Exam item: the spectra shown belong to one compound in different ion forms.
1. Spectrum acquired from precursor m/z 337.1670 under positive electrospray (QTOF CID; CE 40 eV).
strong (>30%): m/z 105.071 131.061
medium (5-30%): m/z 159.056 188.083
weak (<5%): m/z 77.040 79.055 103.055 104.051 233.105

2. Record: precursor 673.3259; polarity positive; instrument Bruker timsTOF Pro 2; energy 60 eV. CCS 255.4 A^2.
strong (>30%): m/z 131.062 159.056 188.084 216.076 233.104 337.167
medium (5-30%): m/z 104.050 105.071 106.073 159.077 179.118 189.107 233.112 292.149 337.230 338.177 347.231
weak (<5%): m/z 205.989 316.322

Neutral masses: 336.1597 from 337.1670 as [M+H]+; 336.1593 from 673.3259 as [2M+H]+.
Molecular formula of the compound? C19H20N4O2
Fragment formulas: from the [M+H]+ precursor, 188.083 C10H10N3O+; 159.056 C9H7N2O+; 131.061 C8H7N2+; 105.071 C8H9+
Inferred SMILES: CC(c1ccccc1)N(CC(N)=O)C(=O)Cc1c[nH]c2ncccc12
